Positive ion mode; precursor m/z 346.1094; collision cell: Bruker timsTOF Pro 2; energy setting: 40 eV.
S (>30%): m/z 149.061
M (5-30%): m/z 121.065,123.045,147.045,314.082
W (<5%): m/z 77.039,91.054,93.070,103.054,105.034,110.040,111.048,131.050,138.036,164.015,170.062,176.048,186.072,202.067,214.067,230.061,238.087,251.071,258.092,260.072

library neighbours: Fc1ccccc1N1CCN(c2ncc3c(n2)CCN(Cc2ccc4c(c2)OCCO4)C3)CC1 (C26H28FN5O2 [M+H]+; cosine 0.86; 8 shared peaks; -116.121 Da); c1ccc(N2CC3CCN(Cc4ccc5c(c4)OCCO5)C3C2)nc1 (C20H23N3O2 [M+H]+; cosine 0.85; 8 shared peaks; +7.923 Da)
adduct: [M+H]+
neutral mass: 345.1013
formula: C18H16FNO5
precursor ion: C18H17FNO5+
rdbe: 11
smiles: COC(=O)c1cc(NC(=O)Cc2ccc3c(c2)OCCO3)ccc1F
name: methyl 5-[2-(2,3-dihydro-1,4-benzodioxin-6-yl)acetamido]-2-fluorobenzoate
